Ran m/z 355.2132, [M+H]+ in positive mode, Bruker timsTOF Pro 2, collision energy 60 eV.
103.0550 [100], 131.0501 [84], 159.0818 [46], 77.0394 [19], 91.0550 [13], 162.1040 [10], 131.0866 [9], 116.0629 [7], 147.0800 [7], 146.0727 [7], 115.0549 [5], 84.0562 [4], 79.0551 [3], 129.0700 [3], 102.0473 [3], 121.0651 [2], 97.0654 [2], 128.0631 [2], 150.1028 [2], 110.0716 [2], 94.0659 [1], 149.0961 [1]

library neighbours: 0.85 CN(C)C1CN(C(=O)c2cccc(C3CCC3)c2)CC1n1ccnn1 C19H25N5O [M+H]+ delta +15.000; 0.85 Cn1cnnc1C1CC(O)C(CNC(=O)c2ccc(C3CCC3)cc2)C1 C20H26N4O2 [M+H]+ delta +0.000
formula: C20H26N4O2
diagnostic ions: 91.0550 = benzyl/tropylium, 77.0394 = phenyl
groups: amide; alcohol; benzene ring
smiles: Cn1cnnc1C1CC(O)C(CNC(=O)c2cccc(C3CCC3)c2)C1
